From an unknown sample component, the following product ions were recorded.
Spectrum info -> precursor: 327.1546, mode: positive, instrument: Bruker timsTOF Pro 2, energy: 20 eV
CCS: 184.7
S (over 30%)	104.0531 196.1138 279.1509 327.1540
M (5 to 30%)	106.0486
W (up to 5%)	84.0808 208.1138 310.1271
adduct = [M+H]+
neutral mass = 326.1464
precursor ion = C16H24FN2O2S+
fragments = 279.1509 C15H20FN2O2+, 196.1138 C11H15FNO+, 104.0531 C4H10NS+
formula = C16H23FN2O2S
smiles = CSCCC(N)C(=O)N1CCC(Oc2ccc(F)cc2)CC1
